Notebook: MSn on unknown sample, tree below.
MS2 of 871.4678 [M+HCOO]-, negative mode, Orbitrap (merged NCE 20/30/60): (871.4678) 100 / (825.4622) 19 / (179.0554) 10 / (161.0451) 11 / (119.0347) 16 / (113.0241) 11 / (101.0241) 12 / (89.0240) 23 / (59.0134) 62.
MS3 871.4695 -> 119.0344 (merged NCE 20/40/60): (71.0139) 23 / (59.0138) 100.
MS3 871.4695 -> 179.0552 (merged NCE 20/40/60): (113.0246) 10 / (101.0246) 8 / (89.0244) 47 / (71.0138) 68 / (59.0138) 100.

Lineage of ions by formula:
C44H71O17- -(C40H64O13)-> C4H7O4-
C44H71O17- -(C38H60O11)-> C6H11O6-
formula: C43H70O15
class: Lipids and lipid-like molecules > Steroids and steroid derivatives > Steroidal glycosides
name: Astragaloside II
smiles: CC(=O)OC1C(OC2CCC34CC35CCC3(C)C(C6(C)CCC(C(C)(C)O)O6)C(O)CC3(C)C5CC(OC3OC(CO)C(O)C(O)C3O)C4C2(C)C)OCC(O)C1O
